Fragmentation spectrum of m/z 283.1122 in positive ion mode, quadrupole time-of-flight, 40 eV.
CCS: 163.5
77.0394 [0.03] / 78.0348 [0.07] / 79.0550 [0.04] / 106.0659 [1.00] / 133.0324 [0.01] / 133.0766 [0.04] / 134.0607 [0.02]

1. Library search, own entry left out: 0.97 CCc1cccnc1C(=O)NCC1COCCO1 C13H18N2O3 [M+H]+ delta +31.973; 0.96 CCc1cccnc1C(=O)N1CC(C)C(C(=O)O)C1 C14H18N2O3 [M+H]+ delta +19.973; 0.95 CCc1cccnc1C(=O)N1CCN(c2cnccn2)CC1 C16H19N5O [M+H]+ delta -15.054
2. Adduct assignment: [M+H]+
3. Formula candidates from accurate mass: C21H14O (+1.6 ppm), C9H17F2N4O2P (-2.8 ppm), C13H18N2O3S (+3.9 ppm), C12H20ClFO4 (+5.3 ppm); 30 CHNOPSFCl formulas within 10 ppm
4. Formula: C13H18N2O3S
5. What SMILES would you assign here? CCc1cccnc1C(=O)NC1CCCS(=O)(=O)C1
